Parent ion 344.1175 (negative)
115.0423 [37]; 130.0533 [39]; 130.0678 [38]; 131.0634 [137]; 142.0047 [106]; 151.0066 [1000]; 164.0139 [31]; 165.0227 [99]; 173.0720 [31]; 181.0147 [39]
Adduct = [M-H]-
Formula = C18H20ClN3O2
Smiles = O=C(CCc1cccnc1)Nc1cccc(Cl)c1N1CCOCC1
Instrument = Bruker timsTOF Pro 2
Collision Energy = 60 eV
Ccs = 181.7
